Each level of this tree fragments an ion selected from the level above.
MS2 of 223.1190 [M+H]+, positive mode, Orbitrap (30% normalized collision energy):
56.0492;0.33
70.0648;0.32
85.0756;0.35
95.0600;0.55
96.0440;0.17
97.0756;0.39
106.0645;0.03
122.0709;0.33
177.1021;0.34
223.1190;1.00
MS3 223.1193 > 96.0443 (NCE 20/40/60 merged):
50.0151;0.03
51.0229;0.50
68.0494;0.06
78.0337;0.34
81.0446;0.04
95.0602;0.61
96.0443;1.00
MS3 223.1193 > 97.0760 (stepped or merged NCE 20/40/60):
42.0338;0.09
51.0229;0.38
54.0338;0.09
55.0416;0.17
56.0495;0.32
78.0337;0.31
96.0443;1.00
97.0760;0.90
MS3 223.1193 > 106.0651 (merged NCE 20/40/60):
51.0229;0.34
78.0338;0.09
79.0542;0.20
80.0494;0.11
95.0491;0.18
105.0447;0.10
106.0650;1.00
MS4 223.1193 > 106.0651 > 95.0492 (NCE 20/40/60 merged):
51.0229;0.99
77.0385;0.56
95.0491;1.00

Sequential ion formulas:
C10H15N4O2+ -(C5H6N2O2)-> C5H9N2+
Best-fit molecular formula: C10H14N4O2. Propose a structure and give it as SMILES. CN1CCN(c2ccc(C(=O)O)nn2)CC1.
